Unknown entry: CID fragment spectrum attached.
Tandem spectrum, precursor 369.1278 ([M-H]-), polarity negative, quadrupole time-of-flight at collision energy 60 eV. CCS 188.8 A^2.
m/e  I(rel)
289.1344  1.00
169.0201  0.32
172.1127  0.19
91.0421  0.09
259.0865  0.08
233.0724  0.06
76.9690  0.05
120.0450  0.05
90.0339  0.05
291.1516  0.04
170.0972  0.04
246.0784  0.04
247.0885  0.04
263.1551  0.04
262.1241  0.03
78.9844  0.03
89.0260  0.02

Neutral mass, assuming [M-H]-: 369.1278 + 1.0073 = 370.1351 Da.
Within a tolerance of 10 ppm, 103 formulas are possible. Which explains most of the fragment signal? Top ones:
C20H22N2O3S -0.1 ppm, 100%
C11H24FN6O3PS -0.4 ppm, 96%
C10H20F2N8O3S +1.0 ppm, 96%
C14H23N6O2PS +2.7 ppm, 98%
Preferred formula C20H22N2O3S -- -0.1 ppm, RDBE 11, strongest fragment support.
Product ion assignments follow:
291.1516 C19H19N2O-, loss of CH2O2S
289.1344 C19H17N2O-, loss of CH4O2S
233.0724 C15H9N2O-, loss of C5H12O2S
172.1127 C12H14N-, loss of C8H7NO3S
170.0972 C12H12N-, loss of C8H9NO3S
169.0201 C7H7NO2S-, loss of C13H14NO
120.0450 C7H6NO-, loss of C13H15NO2S
90.0339 C6H4N-, loss of C14H17NO3S
76.9690 CHO2S-, loss of C19H20N2O
Each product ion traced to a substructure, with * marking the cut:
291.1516 *Nc1cccc(C(=O)N2CC3(CCCC3)c3ccccc32)c1
289.1344 *Nc1cccc(C(=O)N2CC3(CCCC3)c3ccccc32)c1
172.1127 *N1CC2(CCCC2)c2ccccc21
170.0972 *N1CC2(CCCC2)c2ccccc21
Compound: CS(=O)(=O)Nc1cccc(C(=O)N2CC3(CCCC3)c3ccccc32)c1; Formula: C20H22N2O3S
